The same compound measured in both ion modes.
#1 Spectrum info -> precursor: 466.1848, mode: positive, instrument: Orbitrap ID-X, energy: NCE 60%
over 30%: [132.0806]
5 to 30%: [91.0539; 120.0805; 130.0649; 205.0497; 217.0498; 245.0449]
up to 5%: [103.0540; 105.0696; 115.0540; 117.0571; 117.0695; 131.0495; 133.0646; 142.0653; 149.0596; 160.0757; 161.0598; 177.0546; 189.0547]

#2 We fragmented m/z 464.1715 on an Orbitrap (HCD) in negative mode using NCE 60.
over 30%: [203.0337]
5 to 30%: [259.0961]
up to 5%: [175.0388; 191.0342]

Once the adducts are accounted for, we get 465.1775 from 466.1848 as [M+H]+, 465.1788 from 464.1715 as [M-H]-.
Chemical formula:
C26H27NO7
Formula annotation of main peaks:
from the [M+H]+ precursor, 217.0498 C12H9O4+, 205.0497 C11H9O4+, 132.0806 C9H10N+, 130.0649 C9H8N+, 120.0805 C8H10N+
Structure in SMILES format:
Cc1cc(=O)oc2c3c(cc(OCC(=O)NC(Cc4ccccc4)C(=O)O)c12)OC(C)(C)CC3
